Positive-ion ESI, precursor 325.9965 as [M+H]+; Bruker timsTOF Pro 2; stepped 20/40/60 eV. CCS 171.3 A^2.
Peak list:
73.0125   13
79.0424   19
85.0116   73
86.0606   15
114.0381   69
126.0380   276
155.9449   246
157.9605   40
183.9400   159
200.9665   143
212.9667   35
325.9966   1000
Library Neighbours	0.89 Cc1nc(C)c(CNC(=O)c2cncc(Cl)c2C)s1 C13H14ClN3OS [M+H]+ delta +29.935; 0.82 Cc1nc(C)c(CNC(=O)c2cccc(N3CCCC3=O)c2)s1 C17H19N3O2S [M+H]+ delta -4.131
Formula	C12H12BrN3OS
Fragments	200.9665 C6H6BrN2O+; 183.9400 C6H3BrNO+; 155.9449 C5H3BrN+; 126.0380 C6H8NS+; 114.0381 C5H8NS+
Smiles	Cc1nc(C)c(CNC(=O)c2cncc(Br)c2)s1
